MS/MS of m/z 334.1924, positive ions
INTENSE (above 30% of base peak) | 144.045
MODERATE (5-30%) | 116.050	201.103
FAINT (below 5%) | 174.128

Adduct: [M+H]+
Candidate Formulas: C15H28ClF4N (+1.4 ppm), C19H28NO2P (-1.9 ppm), C21H23N3O (+3.0 ppm), C18H27N3OS (-7.1 ppm), C15H28ClN3O3 (+9.6 ppm); 25 CHNOPSFCl formulas within 10 ppm
Formula: C21H23N3O
Fragments: 201.103 C12H13N2O+, 144.045 C9H6NO+, 116.050 C8H6N+
Groups: amide, tertiary amine, benzene ring, indole
Smiles: O=C(NCCCN1CCc2ccccc2C1)c1ccc2cc[nH]c2c1
Name: N-[3-(1,2,3,4-tetrahydroisoquinolin-2-yl)propyl]-1H-indole-6-carboxamide
Instrument: Bruker timsTOF Pro 2
Collision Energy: 40 eV
Ccs: 183.6
